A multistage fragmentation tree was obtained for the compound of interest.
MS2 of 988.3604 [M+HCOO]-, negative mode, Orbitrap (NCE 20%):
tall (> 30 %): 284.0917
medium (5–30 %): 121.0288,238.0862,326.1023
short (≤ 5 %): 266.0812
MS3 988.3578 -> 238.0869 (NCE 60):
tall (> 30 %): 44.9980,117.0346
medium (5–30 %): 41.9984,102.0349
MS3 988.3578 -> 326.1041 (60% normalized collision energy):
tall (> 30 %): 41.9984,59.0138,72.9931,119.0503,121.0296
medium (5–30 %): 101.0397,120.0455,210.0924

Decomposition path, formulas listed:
C51H58NO19- -(C36H46O17)-> C15H12NO2-
{"formula": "C50H57NO17", "smiles": "CC(=O)OC12COC1CC(OC1OCC(O)C(O)C1O)C1(C)C(=O)C(O)C3=C(C)C(OC(=O)C(O)C(NC(=O)c4ccccc4)c4ccccc4)CC(O)(C(OC(=O)c4ccccc4)C21)C3(C)C", "name": "10-Deacetyl-7-xylosyl Paclitaxel", "main_family": "Taxaceae"}
